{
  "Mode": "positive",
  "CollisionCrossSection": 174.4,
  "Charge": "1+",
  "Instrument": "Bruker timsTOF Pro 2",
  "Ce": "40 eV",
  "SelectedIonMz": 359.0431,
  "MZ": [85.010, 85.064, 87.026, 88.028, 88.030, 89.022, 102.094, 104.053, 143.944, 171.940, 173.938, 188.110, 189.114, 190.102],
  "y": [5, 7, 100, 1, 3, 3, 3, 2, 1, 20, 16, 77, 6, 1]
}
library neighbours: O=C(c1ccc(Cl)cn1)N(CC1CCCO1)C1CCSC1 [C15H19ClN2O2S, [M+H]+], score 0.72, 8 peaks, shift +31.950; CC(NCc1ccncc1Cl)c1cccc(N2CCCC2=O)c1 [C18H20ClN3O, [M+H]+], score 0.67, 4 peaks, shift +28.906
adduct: [M+H]+
formula: C14H19BrN2O2S
smiles: O=C(c1cc(Br)c[nH]1)N(CC1CCCO1)C1CCSC1
